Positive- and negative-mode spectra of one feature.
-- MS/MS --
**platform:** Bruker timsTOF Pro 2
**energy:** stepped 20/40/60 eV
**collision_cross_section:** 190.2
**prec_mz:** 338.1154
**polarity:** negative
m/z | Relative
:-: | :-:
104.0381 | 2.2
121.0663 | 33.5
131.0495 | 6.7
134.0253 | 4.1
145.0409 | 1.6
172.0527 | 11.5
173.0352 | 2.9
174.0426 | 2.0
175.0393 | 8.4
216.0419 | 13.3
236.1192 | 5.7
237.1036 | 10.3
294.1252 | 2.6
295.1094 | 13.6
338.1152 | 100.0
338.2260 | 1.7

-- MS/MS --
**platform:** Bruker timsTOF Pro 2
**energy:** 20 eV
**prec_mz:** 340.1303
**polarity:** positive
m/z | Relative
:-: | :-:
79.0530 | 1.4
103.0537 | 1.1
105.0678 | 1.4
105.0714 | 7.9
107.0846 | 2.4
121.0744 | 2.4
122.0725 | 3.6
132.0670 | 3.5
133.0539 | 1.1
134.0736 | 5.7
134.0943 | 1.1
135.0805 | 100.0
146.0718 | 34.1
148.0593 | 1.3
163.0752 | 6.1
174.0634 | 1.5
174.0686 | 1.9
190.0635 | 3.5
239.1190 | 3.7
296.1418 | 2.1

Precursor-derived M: 339.1227 from 338.1154 as [M-H]-; 339.1230 from 340.1303 as [M+H]+.
1. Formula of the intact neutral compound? C18H17N3O4
2. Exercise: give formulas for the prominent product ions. from the [M-H]- precursor, 216.0419 C10H6N3O3-; 172.0527 C9H6N3O-; 131.0495 C9H7O-; 121.0663 C8H9O-
3. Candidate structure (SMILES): Cc1ccc(C)c(OCC(=O)Nc2cccc(-c3noc(=O)[nH]3)c2)c1
4. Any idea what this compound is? 2-(2,5-dimethylphenoxy)-N-[3-(5-oxo-4,5-dihydro-1,2,4-oxadiazol-3-yl)phenyl]acetamide
